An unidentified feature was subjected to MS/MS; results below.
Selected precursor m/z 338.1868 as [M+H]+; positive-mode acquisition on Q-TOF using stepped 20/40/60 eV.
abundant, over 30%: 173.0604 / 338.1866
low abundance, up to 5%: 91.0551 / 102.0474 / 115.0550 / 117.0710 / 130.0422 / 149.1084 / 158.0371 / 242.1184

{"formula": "C20H23N3O2", "smiles": "Cc1nn(C)cc1C1CCCN1C(=O)c1coc2ccc(CC)cc12"}
